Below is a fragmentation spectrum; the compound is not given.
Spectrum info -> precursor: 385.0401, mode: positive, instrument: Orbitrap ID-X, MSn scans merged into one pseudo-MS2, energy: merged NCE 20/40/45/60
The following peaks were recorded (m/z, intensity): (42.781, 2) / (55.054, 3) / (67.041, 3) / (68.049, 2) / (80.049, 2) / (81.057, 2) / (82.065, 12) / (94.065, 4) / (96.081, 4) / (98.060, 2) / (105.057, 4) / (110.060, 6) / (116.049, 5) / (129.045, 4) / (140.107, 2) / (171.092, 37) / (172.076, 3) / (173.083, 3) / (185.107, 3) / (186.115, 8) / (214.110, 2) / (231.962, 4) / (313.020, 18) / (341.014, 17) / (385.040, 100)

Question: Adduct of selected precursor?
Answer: [M+H]+
Question: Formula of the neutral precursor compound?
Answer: C15H17IN2O2
Question: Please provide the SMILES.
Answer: O=C1C(N2CCOCC2)=CCCN1c1ccc(I)cc1
